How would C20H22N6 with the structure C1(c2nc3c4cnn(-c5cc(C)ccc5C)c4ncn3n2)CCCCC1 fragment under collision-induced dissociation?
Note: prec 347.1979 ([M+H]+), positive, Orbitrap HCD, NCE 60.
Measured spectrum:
strong (>30%): 347.1978 [C20H23N6+]
medium (5-30%): 55.0539 [C4H7+] 81.0695 [C6H9+] 105.0696 [C8H9+] 130.0647 131.0726 152.1178 169.0758 183.0915 184.0868 227.1165 233.0698 [C13H7N5+] 240.1243 265.1195 [C14H13N6+] 293.1763 320.1869
weak (<5%): 58.0649 196.0867 211.0976
